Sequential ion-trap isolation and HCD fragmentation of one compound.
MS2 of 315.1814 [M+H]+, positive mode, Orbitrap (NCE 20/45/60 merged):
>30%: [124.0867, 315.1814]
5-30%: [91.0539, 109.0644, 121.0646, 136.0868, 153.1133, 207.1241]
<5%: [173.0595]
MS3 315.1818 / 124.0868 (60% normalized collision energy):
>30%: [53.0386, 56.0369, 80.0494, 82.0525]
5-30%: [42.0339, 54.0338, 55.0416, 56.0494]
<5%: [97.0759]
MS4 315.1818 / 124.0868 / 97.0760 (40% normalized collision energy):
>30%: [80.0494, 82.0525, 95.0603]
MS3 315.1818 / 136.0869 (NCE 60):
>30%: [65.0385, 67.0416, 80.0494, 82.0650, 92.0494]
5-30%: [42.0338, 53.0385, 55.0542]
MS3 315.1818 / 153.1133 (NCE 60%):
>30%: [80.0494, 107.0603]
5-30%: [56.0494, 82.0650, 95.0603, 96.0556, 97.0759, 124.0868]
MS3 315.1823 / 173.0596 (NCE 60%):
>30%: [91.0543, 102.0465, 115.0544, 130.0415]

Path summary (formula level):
C17H23N4O2+, minus C11H13NO2 gives C6H10N3+, minus CHN gives C5H9N2+
C17H23N4O2+, minus C10H13NO2 gives C7H10N3+
C17H23N4O2+, minus C10H10O2 gives C7H13N4+
1. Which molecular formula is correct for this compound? C17H22N4O2
2. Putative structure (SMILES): Cc1cccc(OCCC(=O)Nc2cn[nH]c2C2CCNC2)c1
